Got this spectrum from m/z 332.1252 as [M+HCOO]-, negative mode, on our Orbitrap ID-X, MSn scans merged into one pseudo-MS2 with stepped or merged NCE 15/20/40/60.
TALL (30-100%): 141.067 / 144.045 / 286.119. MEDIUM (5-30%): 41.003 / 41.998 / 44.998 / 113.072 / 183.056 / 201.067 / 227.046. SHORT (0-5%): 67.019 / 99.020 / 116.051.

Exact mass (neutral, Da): 287.1270. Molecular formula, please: C15H17N3O3. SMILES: CC(C)NC(=O)CNC(=O)c1ccnc(-c2ccco2)c1.
